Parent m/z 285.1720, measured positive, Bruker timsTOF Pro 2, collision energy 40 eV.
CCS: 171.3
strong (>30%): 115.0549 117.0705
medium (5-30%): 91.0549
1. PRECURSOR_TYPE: [M+H]+
2. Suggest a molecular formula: C16H20N4O
3. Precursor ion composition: C16H21N4O+
4. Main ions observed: 117.0705 C9H9+; 115.0549 C9H7+; 91.0549 C7H7+
5. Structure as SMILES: OC1(Cn2ccnn2)CCN(CC=Cc2ccccc2)C1
6. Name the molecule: 1-(3-phenylprop-2-en-1-yl)-3-[(1H-1,2,3-triazol-1-yl)methyl]pyrrolidin-3-ol
